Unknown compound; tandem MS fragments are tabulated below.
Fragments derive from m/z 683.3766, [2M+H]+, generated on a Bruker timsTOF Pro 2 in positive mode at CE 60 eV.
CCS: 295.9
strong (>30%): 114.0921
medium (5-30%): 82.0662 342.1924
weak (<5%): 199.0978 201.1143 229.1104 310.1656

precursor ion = C36H47N10O4+
formula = C18H23N5O2
smiles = COC1CC(C(=O)N2CCn3c(nnc3-c3ccccc3)C2)N(C)C1
